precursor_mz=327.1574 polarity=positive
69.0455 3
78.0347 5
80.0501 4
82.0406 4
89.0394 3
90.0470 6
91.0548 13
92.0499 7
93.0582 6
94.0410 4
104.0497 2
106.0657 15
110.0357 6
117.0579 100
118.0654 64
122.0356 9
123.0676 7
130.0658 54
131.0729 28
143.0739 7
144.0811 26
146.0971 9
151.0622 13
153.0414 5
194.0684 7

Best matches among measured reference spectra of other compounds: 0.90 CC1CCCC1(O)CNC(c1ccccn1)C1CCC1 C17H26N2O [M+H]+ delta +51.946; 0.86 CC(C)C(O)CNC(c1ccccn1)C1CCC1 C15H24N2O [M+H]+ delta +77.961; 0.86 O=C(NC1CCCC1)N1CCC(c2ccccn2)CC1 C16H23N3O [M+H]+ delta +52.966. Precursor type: [M+H]+. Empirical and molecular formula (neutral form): C16H18N6O2. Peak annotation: 194.0684 C7H8N5O2+, 146.0971 C10H12N+, 144.0811 C10H10N+, 131.0729 C9H9N+, 130.0658 C9H8N+, 118.0654 C8H8N+, 117.0579 C8H7N+, 106.0657 C7H8N+. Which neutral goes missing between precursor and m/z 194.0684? C9H11N. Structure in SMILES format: Cn1c(=O)[nH]c(=O)c2nc(NCC3(c4ccccn4)CCC3)[nH]c21. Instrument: Bruker timsTOF Pro 2. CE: 60 eV. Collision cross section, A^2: 175.0.
